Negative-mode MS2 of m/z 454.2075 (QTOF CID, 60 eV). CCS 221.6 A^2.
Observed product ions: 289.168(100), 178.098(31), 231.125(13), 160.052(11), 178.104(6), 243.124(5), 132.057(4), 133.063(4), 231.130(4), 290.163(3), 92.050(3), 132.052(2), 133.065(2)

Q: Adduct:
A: [M+HCOO]-
Q: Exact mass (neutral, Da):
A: 409.2114
Q: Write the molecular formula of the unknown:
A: C22H27N5O3
Q: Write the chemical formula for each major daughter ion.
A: 289.168 C15H21N4O2-; 231.125 C12H15N4O-; 178.098 C9H12N3O-; 160.052 C8H6N3O-; 132.057 C7H6N3-
Q: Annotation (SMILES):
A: O=C(Nc1ccc(N2CCOCC2)nc1)C1CCN(C(=O)Nc2ccccc2)CC1
Q: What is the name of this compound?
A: N4-[6-(morpholin-4-yl)pyridin-3-yl]-N1-phenylpiperidine-1,4-dicarboxamide
